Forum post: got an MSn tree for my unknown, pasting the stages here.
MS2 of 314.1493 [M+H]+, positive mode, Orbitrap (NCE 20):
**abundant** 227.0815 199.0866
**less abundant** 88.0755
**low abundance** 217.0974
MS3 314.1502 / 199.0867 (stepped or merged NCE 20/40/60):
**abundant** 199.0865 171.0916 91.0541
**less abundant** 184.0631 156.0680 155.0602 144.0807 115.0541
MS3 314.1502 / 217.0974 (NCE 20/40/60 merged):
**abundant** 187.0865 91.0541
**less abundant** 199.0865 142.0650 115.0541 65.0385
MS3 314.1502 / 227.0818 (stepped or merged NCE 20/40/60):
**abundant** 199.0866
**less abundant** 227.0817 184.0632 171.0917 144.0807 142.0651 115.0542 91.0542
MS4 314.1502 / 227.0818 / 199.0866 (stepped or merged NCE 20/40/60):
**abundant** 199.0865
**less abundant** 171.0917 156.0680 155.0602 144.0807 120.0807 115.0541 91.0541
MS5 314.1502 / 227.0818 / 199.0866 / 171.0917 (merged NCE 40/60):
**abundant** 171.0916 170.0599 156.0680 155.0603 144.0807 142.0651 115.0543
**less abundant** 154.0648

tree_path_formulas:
C17H20N3O3+, minus C5H9NO2 gives C12H11N2O+
C17H20N3O3+, minus C4H9NO gives C13H11N2O2+, minus CO gives C12H11N2O+, minus CO gives C11H11N2+
What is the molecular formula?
C17H19N3O3
Inferred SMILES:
c1cc(=O)n(CC(=O)N2CCOCC2)nc1-c1ccccc1C
